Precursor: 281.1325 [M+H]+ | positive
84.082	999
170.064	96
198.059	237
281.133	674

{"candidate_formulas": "C7H20N8S2 (0.0 ppm), C12H14F2N6 (+1.5 ppm), C14H20N2O2S (+2.4 ppm), C19H17FO (-4.0 ppm), C16H21ClO2 (+7.9 ppm); 23 CHNOPSFCl formulas within 10 ppm", "formula": "C14H20N2O2S", "fragments": "198.059 C9H12NO2S+; 170.064 C8H12NOS+; 84.082 C5H10N+", "smiles": "O=C(C1CCCCN1)N1CCOC(c2cccs2)C1", "instrument": "Bruker timsTOF Pro 2", "collision_energy": "20 eV", "ccs": "158.6"}
